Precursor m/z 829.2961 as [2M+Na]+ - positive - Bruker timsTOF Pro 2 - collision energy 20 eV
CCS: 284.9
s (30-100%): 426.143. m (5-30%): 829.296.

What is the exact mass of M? 403.1532
Which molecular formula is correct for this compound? C23H21N3O4
Top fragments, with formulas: 426.143 C23H21N3NaO4+
